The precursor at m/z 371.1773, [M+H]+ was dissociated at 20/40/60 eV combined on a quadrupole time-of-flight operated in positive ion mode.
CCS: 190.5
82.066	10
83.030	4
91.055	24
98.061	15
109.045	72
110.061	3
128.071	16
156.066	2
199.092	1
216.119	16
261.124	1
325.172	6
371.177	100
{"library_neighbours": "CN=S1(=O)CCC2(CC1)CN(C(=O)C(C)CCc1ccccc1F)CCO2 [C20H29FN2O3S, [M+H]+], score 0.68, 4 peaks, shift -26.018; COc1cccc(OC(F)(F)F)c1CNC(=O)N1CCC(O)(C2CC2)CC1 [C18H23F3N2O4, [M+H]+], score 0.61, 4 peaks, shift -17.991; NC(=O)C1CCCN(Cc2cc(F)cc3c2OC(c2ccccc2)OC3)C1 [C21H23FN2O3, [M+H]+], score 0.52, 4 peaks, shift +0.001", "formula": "C21H23FN2O3", "fragments": "325.172 C20H22FN2O+; 216.119 C14H15FN+; 128.071 C6H10NO2+; 109.045 C7H6F+; 98.061 C5H8NO+; 91.055 C7H7+; 82.066 C5H8N+", "neutral_losses": "CH2O2 (formic acid (or H2O + CO)) to 325.172", "diagnostic_ions": "109.045 = fluorobenzyl; 91.055 = benzyl/tropylium", "groups": "carboxylic acid, amide, secondary amine, benzene ring, piperidine, aryl fluoride", "smiles": "c1ccccc1CN(Cc1ccc(F)cc1)C(=O)C1CCC(C(=O)O)NC1", "name": "5-{benzyl[(4-fluorophenyl)methyl]carbamoyl}piperidine-2-carboxylic acid"}
